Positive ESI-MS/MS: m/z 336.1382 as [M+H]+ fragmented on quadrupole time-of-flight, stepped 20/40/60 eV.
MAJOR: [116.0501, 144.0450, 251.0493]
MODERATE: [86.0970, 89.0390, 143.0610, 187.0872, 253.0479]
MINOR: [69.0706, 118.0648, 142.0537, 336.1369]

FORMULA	C16H21N3O3S
SMILES	O=C(NCCS(=O)(=O)NCC1CCC1)c1cccc2cc[nH]c12
